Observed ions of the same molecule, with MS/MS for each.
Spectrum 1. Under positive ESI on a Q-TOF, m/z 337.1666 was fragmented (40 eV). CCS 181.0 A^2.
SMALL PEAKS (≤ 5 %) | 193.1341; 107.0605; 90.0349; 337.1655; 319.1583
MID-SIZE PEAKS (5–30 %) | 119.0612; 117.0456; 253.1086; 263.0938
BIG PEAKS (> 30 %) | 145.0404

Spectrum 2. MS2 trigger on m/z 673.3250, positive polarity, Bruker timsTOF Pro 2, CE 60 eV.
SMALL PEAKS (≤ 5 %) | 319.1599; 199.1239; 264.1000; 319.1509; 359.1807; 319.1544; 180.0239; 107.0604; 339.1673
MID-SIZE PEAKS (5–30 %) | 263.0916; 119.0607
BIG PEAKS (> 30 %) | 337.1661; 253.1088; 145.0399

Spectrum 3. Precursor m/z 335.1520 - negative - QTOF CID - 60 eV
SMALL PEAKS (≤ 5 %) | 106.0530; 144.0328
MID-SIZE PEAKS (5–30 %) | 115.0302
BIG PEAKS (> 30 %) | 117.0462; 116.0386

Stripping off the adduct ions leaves 336.1593 from 337.1666 as [M+H]+, 336.1589 from 673.3250 as [2M+H]+, 336.1593 from 335.1520 as [M-H]-.
Identify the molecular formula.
C19H20N4O2
Main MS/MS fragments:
from the [M+H]+ precursor, 263.0938 C15H11N4O+; 253.1086 C14H13N4O+; 145.0404 C8H5N2O+; 119.0612 C7H7N2+; 117.0456 C7H5N2+
Tentative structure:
CC(C)(C)C(=O)Nc1ccc(NC(=O)c2ccc3[nH]cnc3c2)cc1
Compound:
N-[4-(2,2-dimethylpropanamido)phenyl]-1H-1,3-benzodiazole-5-carboxamide
